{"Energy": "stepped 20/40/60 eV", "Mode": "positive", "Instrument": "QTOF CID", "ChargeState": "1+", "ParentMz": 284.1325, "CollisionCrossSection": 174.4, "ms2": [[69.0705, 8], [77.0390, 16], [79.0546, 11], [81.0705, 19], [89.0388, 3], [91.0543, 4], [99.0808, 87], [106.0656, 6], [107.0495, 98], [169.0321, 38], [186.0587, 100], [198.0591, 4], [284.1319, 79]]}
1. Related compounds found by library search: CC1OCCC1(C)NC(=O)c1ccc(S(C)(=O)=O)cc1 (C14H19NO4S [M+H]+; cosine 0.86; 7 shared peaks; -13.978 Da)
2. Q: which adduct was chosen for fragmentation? [M+H]+
3. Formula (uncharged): C14H21NO3S
4. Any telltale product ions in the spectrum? 91.0543 = benzyl/tropylium, 77.0390 = phenyl
5. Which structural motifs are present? sulfone; secondary amine; benzene ring
6. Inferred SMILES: C(NC1CCOCC1C)c1ccc(S(C)(=O)=O)cc1
